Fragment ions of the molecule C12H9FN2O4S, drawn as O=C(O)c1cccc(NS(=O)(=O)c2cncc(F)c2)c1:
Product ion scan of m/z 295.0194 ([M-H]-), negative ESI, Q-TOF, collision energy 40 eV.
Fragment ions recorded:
```
92.051;1.00
96.026;0.64 (C5H3FN-)
112.020;0.13
136.041;0.52 (C7H6NO2-)
159.988;0.57 (C5H3FNO2S-)
174.999;0.16 (C5H4FN2O2S-)
185.053;0.30
187.067;0.23
```
Ion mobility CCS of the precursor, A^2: 159.2
